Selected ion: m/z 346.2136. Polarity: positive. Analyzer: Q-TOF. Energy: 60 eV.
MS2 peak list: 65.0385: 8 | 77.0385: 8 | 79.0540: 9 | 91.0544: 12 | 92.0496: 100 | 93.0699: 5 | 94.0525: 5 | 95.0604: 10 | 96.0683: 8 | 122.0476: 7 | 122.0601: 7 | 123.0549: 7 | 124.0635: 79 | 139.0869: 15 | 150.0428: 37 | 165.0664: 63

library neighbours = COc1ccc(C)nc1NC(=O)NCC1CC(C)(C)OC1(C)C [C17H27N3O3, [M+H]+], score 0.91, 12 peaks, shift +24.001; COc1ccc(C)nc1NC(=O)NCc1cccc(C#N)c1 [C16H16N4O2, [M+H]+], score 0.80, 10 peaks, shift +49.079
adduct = [M+H]+
candidate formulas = C16H28FN3O4 (-0.2 ppm), C19H27N3O3 (+3.1 ppm), C17H24FN7 (-4.1 ppm), C16H31N3O3S (-6.6 ppm); 26 CHNOPSFCl formulas within 10 ppm
formula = C19H27N3O3
precursor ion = C19H28N3O3+
fragments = 165.0664 C8H9N2O2+, 150.0428 C7H6N2O2+, 139.0869 C7H11N2O+, 124.0635 C6H8N2O+, 95.0604 C5H7N2+, 92.0496 C6H6N+, 91.0544 C7H7+, 79.0540 C6H7+
groups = methoxy, urea, pyridine
smiles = COc1ccc(C)nc1NC(=O)N1CC2(CCC2)C1C1CCOCC1
